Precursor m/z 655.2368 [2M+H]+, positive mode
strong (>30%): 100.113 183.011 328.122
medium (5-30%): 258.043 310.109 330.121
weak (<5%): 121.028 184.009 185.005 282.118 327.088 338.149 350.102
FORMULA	C15H21NO5S
PRECURSOR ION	C30H43N2O10S2+
FRAGMENTS	328.122 C15H22NO5S+; 258.043 C10H12NO5S+; 183.011 C8H7O3S+; 100.113 C6H14N+
RDBE	6
SMILES	CC(C)(C)CN(CC(=O)O)C(=O)c1ccc(S(C)(=O)=O)cc1
INSTRUMENT	Bruker timsTOF Pro 2
COLLISION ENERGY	40 eV
CCS	244.5
